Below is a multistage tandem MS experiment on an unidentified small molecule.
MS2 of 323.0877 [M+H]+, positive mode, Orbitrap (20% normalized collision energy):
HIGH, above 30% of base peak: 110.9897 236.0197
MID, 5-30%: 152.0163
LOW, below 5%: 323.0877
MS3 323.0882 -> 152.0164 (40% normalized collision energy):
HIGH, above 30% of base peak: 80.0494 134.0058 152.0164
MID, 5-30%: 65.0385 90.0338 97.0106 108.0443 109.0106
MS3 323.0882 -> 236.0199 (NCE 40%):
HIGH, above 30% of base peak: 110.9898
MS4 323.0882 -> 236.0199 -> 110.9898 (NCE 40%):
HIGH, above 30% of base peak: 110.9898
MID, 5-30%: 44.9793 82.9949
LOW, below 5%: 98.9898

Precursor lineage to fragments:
C15H19N2O2S2+ -(C8H13NOS)-> C7H6NOS+
C15H19N2O2S2+ -(C4H9NO)-> C11H10NOS2+ -(C6H7NS)-> C5H3OS+
What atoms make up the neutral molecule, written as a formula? C15H18N2O2S2. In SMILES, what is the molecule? O=C(NCC(c1cccs1)N1CCOCC1)c1cccs1.
